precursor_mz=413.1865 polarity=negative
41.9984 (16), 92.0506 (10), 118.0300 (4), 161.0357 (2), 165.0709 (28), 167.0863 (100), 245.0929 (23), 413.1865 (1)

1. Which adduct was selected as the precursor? [M-H]-
2. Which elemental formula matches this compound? C26H26N2O3
3. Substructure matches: amide; benzene ring
4. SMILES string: O=C(NCC1CCCO1)c1cccc(NC(=O)C(c2ccccc2)c2ccccc2)c1
5. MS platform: Orbitrap ID-X, MSn scans merged into one pseudo-MS2
6. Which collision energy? merged NCE 15/20/30/40/60
